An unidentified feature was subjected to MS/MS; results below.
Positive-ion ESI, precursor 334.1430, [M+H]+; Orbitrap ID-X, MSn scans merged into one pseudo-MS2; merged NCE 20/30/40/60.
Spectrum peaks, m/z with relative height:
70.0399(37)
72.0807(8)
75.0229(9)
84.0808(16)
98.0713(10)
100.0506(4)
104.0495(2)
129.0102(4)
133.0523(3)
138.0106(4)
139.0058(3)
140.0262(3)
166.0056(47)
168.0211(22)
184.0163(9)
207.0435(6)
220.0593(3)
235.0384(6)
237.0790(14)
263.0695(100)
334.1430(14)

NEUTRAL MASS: 333.1356
PRECURSOR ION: C16H21ClN5O+
FRAGMENTS: 263.0695 C12H12ClN4O+; 237.0790 C12H14ClN2O+; 168.0211 C8H7ClNO+; 166.0056 C8H5ClNO+; 98.0713 C4H8N3+; 75.0229 C6H3+; 72.0807 C4H10N+; 70.0399 C2H4N3+
NEUTRAL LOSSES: C4H9N (pyrrolidine) to 263.0695
FORMULA: C16H20ClN5O
RDBE: 9
GROUPS: amide, aniline nitrogen, benzene ring, pyrrolidine, aryl chloride
SMILES: CCn1ncnc1CNc1ccc(Cl)cc1C(=O)N1CCCC1
